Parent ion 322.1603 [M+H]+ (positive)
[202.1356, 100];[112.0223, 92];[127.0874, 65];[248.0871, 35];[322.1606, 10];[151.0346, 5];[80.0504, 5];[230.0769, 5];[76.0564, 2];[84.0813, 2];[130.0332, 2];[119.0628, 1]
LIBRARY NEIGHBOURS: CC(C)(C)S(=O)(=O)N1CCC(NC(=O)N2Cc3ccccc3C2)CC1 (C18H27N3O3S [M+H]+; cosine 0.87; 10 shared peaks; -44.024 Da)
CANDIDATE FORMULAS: C13H24FN3O3S (+2.4 ppm), C13H19N7O3 (-6.0 ppm), C10H20FN7O4 (-9.5 ppm); 30 CHNOPSFCl formulas within 10 ppm
FORMULA: C13H24FN3O3S
FRAGMENTS: 248.0871 C9H15FN3O2S+, 230.0769 C9H13FN3OS+, 202.1356 C9H17FN3O+, 127.0874 C6H11N2O+
SMILES: CC(C)(C)S(=O)(=O)N1CCC(NC(=O)N2CC(F)C2)CC1
INSTRUMENT: Bruker timsTOF Pro 2
COLLISION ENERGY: 20 eV
CCS: 167.2
